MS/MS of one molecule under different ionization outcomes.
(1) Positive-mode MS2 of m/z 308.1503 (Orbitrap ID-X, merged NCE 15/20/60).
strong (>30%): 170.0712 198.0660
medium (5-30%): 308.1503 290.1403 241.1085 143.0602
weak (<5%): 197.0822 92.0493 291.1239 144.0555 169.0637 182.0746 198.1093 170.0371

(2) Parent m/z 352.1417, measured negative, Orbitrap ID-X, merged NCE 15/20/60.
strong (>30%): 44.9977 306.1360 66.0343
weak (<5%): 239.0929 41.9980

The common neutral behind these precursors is 307.1430 from 308.1503 as [M+H]+, 307.1435 from 352.1417 as [M+HCOO]-.
1. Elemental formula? C17H17N5O
2. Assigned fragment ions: from the [M+H]+ precursor, 290.1403 C17H16N5+; 241.1085 C13H13N4O+; 198.0660 C11H8N3O+; 170.0712 C10H8N3+; 143.0602 C9H7N2+
3. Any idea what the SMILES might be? O=C(NCCn1cccc1)c1cccc(Nc2ncccn2)c1
